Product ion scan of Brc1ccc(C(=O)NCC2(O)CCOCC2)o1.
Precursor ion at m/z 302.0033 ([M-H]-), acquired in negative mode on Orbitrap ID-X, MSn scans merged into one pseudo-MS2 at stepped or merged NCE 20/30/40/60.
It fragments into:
m/z 41.9983;59.6(CNO-) 78.9186;100.0(Br-) 156.0661;43.9(C7H10NO3-) 302.0026;71.8(C11H13BrNO4-)
